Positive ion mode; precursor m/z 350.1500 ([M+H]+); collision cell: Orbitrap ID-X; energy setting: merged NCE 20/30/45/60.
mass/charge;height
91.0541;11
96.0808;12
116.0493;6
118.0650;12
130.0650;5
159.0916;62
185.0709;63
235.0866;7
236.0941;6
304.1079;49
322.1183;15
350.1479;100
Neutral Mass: 349.1426
Precursor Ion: C20H20N3O3+
Fragments: 322.1183 C18H16N3O3+, 304.1079 C18H14N3O2+, 185.0709 C11H9N2O+, 159.0916 C10H11N2+, 118.0650 C8H8N+
Neutral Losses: C2H4 (ethylene) to 322.1183, C2H6O (ethanol) to 304.1079
Formula: C20H19N3O3
Rdbe: 13
Groups: ester, amide, benzene ring, pyrazole
Smiles: O(CC)C(=O)c1cccc(NC(=O)c2cc(C)nn2-c2ccccc2)c1
Name: ETHYL 3-(3-METHYL-1-PHENYL-1H-PYRAZOLE-5-AMIDO)BENZOATE
